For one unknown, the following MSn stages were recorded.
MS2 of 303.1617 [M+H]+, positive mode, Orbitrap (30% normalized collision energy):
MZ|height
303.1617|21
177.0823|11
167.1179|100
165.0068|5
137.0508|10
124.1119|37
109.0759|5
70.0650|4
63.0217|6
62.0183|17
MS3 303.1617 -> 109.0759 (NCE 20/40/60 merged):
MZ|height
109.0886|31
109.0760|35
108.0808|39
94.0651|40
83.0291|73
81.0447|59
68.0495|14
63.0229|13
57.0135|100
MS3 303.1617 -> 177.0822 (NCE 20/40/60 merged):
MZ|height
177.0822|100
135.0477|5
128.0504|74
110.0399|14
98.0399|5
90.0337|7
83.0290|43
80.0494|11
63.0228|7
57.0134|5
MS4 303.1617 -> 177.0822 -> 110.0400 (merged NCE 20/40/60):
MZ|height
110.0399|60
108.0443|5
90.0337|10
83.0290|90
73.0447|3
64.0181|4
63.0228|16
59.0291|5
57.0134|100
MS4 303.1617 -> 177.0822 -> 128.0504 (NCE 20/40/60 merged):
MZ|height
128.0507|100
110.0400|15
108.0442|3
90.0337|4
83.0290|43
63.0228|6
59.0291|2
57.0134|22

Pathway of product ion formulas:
C16H20FN4O+ -(C10H11FN2O)-> C6H9N2+
Formula	C16H19FN4O
Smiles	CC1CN(C2CC2)CC1NC(=O)c1ncc2c(F)cccn12
